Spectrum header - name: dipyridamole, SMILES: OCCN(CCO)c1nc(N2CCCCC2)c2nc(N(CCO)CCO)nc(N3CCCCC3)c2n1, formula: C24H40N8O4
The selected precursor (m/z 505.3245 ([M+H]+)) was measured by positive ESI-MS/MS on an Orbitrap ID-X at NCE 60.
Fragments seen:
114.0546 27
302.1726 23 C14H20N7O+
316.1880 21 C15H22N7O+
330.2021 17 C16H24N7O+
346.1967 23
348.2135 25 C16H26N7O2+
385.2460 100 C19H29N8O+
399.2612 21 C20H31N8O+
429.2721 64 C21H33N8O2+
